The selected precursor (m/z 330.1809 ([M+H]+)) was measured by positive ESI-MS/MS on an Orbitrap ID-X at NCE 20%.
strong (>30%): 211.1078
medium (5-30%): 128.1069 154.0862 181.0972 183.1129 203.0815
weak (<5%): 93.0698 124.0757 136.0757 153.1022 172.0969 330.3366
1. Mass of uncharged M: 329.1739
2. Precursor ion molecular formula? C18H24N3O3+
3. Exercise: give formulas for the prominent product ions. 211.1078 C10H15N2O3+; 203.0815 C11H11N2O2+; 183.1129 C9H15N2O2+; 181.0972 C9H13N2O2+; 154.0862 C8H12NO2+; 128.1069 C7H14NO+
4. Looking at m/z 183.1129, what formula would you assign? C9H15N2O2+
5. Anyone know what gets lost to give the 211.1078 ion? C8H9N
6. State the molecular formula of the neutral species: C18H23N3O3
7. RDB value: 9
8. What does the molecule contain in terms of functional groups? amide, urea, benzene ring, piperidine
9. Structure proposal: O=C(NCC(=O)N1CCc2ccccc21)N1CCC2(CCO2)CC1
